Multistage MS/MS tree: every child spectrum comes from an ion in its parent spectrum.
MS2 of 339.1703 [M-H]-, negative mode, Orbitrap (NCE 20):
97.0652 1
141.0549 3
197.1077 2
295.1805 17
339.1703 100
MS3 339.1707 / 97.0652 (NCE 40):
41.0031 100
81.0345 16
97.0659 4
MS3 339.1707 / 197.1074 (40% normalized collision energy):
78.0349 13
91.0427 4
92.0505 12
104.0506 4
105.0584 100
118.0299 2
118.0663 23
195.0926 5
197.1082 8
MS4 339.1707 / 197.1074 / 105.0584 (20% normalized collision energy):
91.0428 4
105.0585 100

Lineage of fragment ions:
C20H23N2O3-, minus C14H14N2O2 gives C6H9O-
C20H23N2O3-, minus C7H10O3 gives C13H13N2-, minus C6H6N gives C7H7N-
FORMULA: C20H24N2O3
SMILES: c1ccc(CCc2ccncc2)cc1NC(=O)CC(C)(C)CC(=O)O
